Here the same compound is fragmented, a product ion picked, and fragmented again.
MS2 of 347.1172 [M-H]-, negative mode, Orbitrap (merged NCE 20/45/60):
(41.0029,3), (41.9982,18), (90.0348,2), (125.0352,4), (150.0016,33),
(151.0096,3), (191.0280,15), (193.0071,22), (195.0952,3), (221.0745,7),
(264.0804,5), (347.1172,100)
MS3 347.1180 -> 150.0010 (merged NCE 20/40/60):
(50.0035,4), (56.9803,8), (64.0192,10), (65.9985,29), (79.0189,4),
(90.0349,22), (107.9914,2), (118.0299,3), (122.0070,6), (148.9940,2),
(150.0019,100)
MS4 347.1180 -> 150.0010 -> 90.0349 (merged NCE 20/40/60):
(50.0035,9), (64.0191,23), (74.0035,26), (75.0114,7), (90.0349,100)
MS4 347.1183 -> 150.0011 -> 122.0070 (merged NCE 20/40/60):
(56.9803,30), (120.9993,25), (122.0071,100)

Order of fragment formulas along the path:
C16H19N4O3S- -(C9H15N3O2)-> C7H4NOS- -(COS)-> C6H4N-
C16H19N4O3S- -(C9H15N3O2)-> C7H4NOS- -(CO)-> C6H4NS-
Elemental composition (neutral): C16H20N4O3S. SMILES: Cc1cc(C(=O)Nc2sc3c(c2C(N)=O)CCN(C(C)C)C3)no1.
